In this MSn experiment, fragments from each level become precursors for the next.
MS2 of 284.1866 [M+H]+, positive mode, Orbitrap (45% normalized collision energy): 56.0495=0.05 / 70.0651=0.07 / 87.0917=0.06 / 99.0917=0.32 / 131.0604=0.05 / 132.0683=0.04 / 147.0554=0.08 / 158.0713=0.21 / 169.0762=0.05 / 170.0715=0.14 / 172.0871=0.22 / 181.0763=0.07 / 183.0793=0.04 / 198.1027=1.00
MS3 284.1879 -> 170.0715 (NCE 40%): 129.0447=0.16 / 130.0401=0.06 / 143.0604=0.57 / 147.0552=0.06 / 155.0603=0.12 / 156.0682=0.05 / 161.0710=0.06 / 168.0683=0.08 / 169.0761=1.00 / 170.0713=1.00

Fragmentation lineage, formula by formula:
C16H22N5+ -(C6H14N2)-> C10H8N3+
Question: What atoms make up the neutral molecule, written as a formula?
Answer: C16H21N5
Question: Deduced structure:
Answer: c1ccc2nc(N3CCC(N4CCNCC4)C3)cnc2c1
